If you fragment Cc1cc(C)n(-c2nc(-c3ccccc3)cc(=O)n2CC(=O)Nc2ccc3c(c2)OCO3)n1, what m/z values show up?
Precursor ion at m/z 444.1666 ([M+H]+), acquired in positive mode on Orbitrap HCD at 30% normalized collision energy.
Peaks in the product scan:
Abundant, over 30% | 307.1190,279.1241,267.1240
Less abundant, 5 to 30% | 444.1661,148.0389,109.0757
Low abundance, up to 5% | 251.0811,120.0440
